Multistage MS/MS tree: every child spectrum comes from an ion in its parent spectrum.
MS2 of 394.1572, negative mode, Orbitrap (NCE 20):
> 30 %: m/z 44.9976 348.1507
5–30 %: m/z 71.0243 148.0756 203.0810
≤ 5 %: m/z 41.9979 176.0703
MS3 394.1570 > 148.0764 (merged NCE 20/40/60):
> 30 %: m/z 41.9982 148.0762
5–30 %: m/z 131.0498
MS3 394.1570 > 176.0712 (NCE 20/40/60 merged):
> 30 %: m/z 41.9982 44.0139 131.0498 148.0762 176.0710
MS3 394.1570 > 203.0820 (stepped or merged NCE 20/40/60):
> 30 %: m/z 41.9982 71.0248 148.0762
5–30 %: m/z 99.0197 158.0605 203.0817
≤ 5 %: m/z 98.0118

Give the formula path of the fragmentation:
C19H22F2N3O4- -(C10H12F2N2O3)-> C9H10NO-
C19H22F2N3O4- -(C8H11F2NO2)-> C11H11N2O2-
ADDUCT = [M+HCOO]-
FORMULA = C18H21F2N3O2
SMILES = O=C(CCc1ccccc1)NCc1nc(C2CCC(F)(F)CC2)no1
